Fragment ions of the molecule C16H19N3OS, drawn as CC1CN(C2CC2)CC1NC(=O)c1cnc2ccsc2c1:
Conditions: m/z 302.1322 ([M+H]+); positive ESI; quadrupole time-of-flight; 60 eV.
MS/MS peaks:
 m/z (Th) abundance
   90.035        83
   94.066        38
  106.996        62
  134.007      1000
  162.002       171
Collision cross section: 175.8
